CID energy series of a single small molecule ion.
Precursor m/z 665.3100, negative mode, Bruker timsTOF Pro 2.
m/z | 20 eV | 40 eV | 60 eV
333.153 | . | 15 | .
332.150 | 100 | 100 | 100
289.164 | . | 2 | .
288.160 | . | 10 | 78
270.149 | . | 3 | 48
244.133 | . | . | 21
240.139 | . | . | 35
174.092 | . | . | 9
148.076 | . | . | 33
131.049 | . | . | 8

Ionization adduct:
[2M-H]-
Base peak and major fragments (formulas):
332.150 C18H22NO5-, 288.160 C17H22NO3-, 270.149 C17H20NO2-, 244.133 C15H18NO2-, 240.139 C16H18NO-, 148.076 C9H10NO-
Suggest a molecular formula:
C18H23NO5
Identify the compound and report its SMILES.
C(Cc1ccccc1C(=O)O)C(=O)NC1CC(O)C12CCOCC2
